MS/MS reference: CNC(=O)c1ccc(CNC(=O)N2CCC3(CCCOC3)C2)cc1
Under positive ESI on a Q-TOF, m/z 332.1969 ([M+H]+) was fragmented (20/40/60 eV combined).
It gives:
over 30%: 120.081 [C8H10N+], 142.123 [C8H16NO+], 148.076 [C9H10NO+], 168.103 [C9H14NO2+], 301.155 [C17H21N2O3+], 332.197 [C18H26N3O3+]
5 to 30%: 91.054 [C7H7+], 114.055, 138.092 [C8H12NO+], 147.092 [C9H11N2+], 160.040 [C9H6NO2+], 191.082 [C10H11N2O2+]
